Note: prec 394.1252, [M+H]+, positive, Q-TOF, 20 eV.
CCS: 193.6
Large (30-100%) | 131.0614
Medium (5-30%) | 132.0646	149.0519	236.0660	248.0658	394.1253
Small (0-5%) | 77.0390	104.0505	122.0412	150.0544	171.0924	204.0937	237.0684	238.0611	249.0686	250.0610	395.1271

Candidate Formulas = C17H25ClFNO4S (+0.6 ppm), C19H16FN7S (+1.9 ppm), C18H15F4N5O (-8.5 ppm), C13H15N9O6 (+8.6 ppm), C14H21ClFN5O5 (-9.2 ppm); 141 CHNOPSFCl formulas within 10 ppm
Formula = C19H16FN7S
Fragments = 248.0658 C12H11FN3S+, 236.0660 C11H11FN3S+, 204.0937 C11H11FN3+
Groups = thioether; benzene ring; aryl fluoride
Smiles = C=CCn1c(SCc2nnnn2-c2ccccc2)nnc1-c1ccccc1F
